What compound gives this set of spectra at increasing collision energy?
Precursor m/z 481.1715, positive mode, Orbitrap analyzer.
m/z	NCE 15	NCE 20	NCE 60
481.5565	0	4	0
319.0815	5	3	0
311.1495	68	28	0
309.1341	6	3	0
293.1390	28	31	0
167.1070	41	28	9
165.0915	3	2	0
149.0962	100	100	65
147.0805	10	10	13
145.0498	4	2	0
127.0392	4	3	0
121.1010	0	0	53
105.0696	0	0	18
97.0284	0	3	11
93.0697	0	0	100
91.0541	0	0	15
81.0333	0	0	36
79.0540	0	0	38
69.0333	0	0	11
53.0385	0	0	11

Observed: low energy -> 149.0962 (C10H13O+) base peak; high energy -> 93.0697 (C7H9+) base peak.
1. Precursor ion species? [M+H-H2O]+
2. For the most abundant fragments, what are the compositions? 311.1495 C16H23O6+; 293.1390 C16H21O5+; 167.1070 C10H15O2+; 149.0962 C10H13O+; 147.0805 C10H11O+; 121.1010 C9H13+; 105.0696 C8H9+; 97.0284 C5H5O2+
3. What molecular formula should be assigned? C23H30O12
4. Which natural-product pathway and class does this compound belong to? Shikimates and Phenylpropanoids / Phenolic acids (C6-C1) / Gallotannins
5. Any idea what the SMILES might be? CC(C)(O)C1CC=C(C(=O)OCC2OC(Oc3cc(C(=O)O)cc(O)c3O)C(O)C(O)C2O)CC1
6. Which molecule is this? cypellocarpin A
7. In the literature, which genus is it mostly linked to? Eucalyptus
